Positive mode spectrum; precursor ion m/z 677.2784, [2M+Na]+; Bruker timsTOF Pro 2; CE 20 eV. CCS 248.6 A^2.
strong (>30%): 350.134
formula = C15H17N7O2
fragments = 350.134 C15H17N7NaO2+
